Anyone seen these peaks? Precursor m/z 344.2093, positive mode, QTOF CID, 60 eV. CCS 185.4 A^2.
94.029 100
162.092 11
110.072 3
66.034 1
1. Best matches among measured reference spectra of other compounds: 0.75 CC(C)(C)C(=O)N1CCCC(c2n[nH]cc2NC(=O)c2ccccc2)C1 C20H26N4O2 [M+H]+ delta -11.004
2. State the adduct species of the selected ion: [M+H]+
3. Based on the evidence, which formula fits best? C18H25N5O2
4. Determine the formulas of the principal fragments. 162.092 C10H12NO+, 94.029 C5H4NO+
5. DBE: 9
6. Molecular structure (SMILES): COC1CC(c2nncn2C)N(C(=O)c2cccn2C2CCCC2)C1
